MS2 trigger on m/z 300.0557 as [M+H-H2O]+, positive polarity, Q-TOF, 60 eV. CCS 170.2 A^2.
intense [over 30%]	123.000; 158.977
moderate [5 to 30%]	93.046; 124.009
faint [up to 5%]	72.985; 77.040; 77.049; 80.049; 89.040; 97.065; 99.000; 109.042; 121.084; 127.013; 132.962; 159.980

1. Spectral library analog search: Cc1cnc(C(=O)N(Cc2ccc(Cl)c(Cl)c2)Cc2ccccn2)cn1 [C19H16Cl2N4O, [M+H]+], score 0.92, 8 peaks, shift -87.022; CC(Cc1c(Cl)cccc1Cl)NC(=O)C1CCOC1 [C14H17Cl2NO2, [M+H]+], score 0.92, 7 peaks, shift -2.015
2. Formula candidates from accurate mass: C14H17Cl2NO3 (+1.4 ppm), C18H8FN3O2 (-3.4 ppm), C14H4FN9 (+5.1 ppm), C17H13ClFNO2 (-9.1 ppm), C10H13Cl2N7O (+9.9 ppm); 68 CHNOPSFCl formulas within 10 ppm
3. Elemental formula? C14H17Cl2NO3
4. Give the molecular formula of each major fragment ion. 158.977 C7H5Cl2+, 124.009 C7H5Cl+, 123.000 C7H4Cl+, 80.049 C5H6N+, 77.040 C6H5+
5. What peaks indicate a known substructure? 77.040 = phenyl
6. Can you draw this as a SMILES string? O=C(Cc1cc(Cl)ccc1Cl)NCC1(O)CCOCC1
7. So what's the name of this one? 2-(2,5-dichlorophenyl)-N-[(4-hydroxyoxan-4-yl)methyl]acetamide
